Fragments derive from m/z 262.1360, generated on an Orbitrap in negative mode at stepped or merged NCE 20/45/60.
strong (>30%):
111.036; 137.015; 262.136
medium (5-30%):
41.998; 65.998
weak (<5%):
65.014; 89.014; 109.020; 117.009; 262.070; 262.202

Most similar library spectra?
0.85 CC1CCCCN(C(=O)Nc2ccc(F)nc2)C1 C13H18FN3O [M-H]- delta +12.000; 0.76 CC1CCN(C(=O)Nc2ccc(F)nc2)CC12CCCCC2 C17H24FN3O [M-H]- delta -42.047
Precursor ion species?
[M-H]-
What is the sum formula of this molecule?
C14H18FN3O
Best-matching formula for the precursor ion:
C14H17FN3O-
Q: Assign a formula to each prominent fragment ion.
137.015 C6H2FN2O-, 111.036 C5H4FN2-, 65.998 C3NO-, 41.998 CNO-
From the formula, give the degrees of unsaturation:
7
Annotated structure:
O=C(Nc1ccc(F)nc1)N1CC2CCCC(C2)C1
Can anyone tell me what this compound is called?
N-(6-fluoropyridin-3-yl)-3-azabicyclo[3.3.1]nonane-3-carboxamide
